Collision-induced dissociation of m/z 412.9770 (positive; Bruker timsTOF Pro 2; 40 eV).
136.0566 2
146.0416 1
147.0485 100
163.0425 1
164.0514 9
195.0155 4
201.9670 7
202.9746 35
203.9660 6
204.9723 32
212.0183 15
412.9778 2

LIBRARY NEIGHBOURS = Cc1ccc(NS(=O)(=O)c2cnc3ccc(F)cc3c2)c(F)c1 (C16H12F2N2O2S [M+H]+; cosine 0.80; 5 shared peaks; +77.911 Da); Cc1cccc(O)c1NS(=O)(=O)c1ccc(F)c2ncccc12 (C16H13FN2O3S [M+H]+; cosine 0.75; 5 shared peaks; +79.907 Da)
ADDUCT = [M+H]+
FORMULA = C16H11BrF2N2O2S
PRECURSOR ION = C16H12BrF2N2O2S+
FRAGMENTS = 212.0183 C9H7FNO2S+
SMILES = CN(c1ccc(Br)cc1F)S(=O)(=O)c1cnc2ccc(F)cc2c1
